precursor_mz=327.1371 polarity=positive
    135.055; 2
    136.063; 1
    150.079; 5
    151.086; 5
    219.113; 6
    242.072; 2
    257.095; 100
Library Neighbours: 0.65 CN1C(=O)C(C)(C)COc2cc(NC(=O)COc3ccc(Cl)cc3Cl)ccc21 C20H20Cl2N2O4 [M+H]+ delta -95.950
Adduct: [M+H]+
Formula: C15H22N2O4S
Precursor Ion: C15H23N2O4S+
Fragments: 257.095 C11H17N2O3S+, 219.113 C12H15N2O2+, 151.086 C8H11N2O+, 150.079 C8H10N2O+
Smiles: CC(C)S(=O)(=O)Nc1ccc2c(c1)OCC(C)(C)C(=O)N2C
Instrument: Orbitrap ID-X
Collision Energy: NCE 30
